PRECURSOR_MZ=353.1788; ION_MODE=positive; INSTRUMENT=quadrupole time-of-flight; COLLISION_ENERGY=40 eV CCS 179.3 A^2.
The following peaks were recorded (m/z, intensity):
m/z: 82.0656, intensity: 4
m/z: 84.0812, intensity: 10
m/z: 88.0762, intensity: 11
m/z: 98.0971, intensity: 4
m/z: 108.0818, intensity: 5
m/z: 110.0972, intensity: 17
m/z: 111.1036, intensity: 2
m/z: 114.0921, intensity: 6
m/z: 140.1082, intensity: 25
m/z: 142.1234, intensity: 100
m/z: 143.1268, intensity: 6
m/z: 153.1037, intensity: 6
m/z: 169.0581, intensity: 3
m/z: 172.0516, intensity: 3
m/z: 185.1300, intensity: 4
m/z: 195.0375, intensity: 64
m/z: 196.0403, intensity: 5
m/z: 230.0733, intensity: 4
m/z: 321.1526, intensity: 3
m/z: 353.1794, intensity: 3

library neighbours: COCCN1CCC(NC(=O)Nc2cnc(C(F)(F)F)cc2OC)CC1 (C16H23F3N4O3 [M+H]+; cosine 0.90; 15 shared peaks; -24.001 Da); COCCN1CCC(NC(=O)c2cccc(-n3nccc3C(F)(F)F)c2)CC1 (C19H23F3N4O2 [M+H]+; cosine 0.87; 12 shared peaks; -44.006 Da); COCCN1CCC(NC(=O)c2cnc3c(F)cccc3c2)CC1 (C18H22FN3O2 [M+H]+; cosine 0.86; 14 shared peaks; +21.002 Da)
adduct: [M+H]+
candidate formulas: C17H22F2N4O2 (+1.3 ppm), C20H21FN4O (+4.5 ppm), C10H25N8O4P (-6.0 ppm), C19H25FO5 (+8.3 ppm), C15H30ClN2O3P (+9.3 ppm); 51 CHNOPSFCl formulas within 10 ppm
formula: C17H22F2N4O2
diagnostic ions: 84.0812 = tetrahydropyridinium (piperidine type)
smiles: COCCN1CCC(NC(=O)c2c(C(F)F)nc3ccccn23)CC1
